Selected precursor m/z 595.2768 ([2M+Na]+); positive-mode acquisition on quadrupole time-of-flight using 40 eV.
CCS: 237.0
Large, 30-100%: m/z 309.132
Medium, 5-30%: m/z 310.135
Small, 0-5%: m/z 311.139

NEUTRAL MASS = 286.1430
FORMULA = C15H18N4O2
PRECURSOR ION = C30H36N8NaO4+
FRAGMENTS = 309.132 C15H18N4NaO2+
RDBE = 9
